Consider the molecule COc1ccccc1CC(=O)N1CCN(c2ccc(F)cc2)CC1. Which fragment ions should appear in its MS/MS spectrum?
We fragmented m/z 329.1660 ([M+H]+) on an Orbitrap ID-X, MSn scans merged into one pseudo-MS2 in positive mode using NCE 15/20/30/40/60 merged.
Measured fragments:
44.0494  11 | 65.0385  29 | 91.0541  42 | 121.0645  30 | 136.0556  12 | 138.0712  56 | 181.1135  100 | 329.1675  17
